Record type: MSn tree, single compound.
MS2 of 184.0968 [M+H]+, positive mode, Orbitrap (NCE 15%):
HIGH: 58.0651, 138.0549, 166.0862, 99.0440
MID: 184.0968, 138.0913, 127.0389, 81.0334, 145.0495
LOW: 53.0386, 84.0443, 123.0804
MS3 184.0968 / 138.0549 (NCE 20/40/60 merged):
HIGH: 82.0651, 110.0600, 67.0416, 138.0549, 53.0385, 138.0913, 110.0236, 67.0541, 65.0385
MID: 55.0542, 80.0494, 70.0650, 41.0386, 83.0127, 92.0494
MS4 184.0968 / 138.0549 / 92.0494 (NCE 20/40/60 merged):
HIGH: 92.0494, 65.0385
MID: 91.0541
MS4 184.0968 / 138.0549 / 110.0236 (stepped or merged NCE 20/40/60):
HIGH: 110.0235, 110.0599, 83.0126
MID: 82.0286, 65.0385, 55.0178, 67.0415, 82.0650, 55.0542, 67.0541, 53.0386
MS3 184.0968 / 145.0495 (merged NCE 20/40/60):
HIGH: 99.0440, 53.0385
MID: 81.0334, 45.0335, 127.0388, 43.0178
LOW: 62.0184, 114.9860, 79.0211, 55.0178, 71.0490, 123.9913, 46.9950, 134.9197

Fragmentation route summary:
C9H14NO3+, minus C2H6O gives C7H8NO2+, minus CH2O2 gives C6H6N+
C9H14NO3+, minus C2H6O gives C7H8NO2+, minus C2H4 gives C5H4NO2+
1. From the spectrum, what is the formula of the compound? C9H13NO3
2. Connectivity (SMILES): O=C(O)C1(C(=O)NC2CC2)CCC1
